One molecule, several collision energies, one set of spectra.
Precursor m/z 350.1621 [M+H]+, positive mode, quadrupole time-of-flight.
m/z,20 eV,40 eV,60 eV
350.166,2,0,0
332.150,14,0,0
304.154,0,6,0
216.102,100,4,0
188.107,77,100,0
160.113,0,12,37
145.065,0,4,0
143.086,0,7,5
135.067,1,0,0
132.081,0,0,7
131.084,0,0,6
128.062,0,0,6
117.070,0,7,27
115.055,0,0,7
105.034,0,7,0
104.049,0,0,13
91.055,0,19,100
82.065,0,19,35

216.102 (C13H14NO2+) dominates at low energy and 91.055 (C7H7+) at high energy.
fragments	332.150 C19H18N5O+; 216.102 C13H14NO2+; 188.107 C12H14NO+; 160.113 C11H14N+; 117.070 C9H9+; 104.049 C7H6N+; 91.055 C7H7+; 82.065 C5H8N+
formula	C19H19N5O2
name	2-(2-oxopiperidin-1-yl)-2-phenyl-N-{pyrazolo[1,5-a]pyrimidin-7-yl}acetamide
smiles	O=C(Nc1ccnc2ccnn12)C(c1ccccc1)N1CCCCC1=O
